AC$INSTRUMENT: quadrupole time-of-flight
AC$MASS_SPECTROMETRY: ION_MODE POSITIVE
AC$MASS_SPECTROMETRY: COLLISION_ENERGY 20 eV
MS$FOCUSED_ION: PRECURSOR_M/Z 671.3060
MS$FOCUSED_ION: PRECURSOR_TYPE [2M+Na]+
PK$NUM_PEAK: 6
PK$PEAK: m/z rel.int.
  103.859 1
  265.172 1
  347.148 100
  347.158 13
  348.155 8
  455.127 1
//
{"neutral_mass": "324.1586", "formula": "C18H20N4O2", "fragments": "347.148 C18H20N4NaO2+"}
